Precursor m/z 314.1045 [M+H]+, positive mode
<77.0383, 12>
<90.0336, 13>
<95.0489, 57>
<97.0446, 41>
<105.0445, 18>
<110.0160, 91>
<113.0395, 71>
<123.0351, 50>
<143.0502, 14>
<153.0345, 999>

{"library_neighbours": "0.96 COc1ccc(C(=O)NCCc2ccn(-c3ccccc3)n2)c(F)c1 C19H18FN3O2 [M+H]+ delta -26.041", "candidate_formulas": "C15H12FN5O2 (-0.9 ppm), C9H20ClN5O3S (-1.0 ppm), C10H12F5N5O (+3.3 ppm), C11H21Cl2N3O3 (+3.9 ppm), C9H18Cl2FN7 (-4.0 ppm); 25 CHNOPSFCl formulas within 5 ppm", "formula": "C15H12FN5O2", "rdbe": "12", "smiles": "COc1ccc(C(=O)Nc2cccc(-c3nn[nH]n3)c2)c(F)c1", "instrument": "Orbitrap ID-X", "collision_energy": "NCE 60"}
